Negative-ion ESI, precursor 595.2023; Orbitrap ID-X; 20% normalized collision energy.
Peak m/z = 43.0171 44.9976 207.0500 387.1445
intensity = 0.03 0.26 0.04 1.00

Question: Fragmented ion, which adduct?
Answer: [M+HCOO]-
Question: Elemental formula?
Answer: C27H34O12
Question: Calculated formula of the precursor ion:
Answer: C28H35O14-
Question: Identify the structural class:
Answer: Lignans, neolignans and related compounds / Lignan glycosides
Question: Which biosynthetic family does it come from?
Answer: Shikimates and Phenylpropanoids > Lignans
Question: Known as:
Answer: Tracheloside
Question: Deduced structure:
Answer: COc1ccc(CC2COC(=O)C2(O)Cc2ccc(OC3OC(CO)C(O)C(O)C3O)c(OC)c2)cc1OC
Question: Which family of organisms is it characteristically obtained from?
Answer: Asteraceae
